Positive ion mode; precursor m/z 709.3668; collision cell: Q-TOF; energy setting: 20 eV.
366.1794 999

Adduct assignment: [2M+Na]+
Mass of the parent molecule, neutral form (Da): 343.1896
Based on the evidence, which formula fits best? C19H25N3O3
Major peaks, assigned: 366.1794 C19H25N3NaO3+
Ring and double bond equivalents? 9
